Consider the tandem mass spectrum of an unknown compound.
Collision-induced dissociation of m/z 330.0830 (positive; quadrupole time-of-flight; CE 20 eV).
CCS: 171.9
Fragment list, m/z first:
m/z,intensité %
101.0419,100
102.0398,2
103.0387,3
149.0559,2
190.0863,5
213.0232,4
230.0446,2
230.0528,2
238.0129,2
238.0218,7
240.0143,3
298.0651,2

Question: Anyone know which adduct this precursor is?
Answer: [M+H]+
Question: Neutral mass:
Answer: 329.0756
Question: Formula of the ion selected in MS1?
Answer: C14H20NO4S2+
Question: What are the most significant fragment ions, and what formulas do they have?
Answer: 213.0232 C9H9O4S+, 101.0419 C5H9S+
Question: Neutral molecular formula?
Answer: C14H19NO4S2
Question: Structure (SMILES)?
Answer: COC(=O)c1cccc(S(=O)(=O)NC2CCSCC2)c1C
